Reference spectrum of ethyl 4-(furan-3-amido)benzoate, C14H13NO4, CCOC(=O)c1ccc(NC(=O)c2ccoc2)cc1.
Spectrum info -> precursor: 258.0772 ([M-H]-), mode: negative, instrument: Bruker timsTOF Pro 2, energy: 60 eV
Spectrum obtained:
90.034 3 C6H4N-
91.043 100 C6H5N-
92.051 33 C6H6N-
135.032 10 C7H5NO2-
